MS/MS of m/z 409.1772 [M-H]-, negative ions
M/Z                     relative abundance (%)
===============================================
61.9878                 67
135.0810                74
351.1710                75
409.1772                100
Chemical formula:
C23H26N2O5
Annotated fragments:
351.1710 C21H23N2O3-, 135.0810 C9H11O-
Which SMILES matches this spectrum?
CC(C)c1ccc(OCC(=O)NCC2CC(=O)N(c3ccc4c(c3)OCO4)C2)cc1
Instrument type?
Orbitrap ID-X
CE:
merged NCE 20/45/60
